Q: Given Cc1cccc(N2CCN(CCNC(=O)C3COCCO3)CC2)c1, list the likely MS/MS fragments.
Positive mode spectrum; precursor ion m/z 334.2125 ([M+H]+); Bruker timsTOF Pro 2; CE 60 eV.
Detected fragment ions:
72.045 161
84.081 38
87.045 999
91.055 98
118.066 159
119.073 122
130.065 34
132.081 38
134.097 238
158.082 318
173.109 40
174.116 63
CCS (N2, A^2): 189.1
